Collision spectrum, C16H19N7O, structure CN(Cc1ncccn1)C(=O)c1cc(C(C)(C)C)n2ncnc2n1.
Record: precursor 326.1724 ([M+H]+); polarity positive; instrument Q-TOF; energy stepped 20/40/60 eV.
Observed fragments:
108.057(4);119.036(10);122.072(9);175.099(26);177.114(3);193.109(3);267.136(2);283.133(4)
298.178(6);326.174(100)
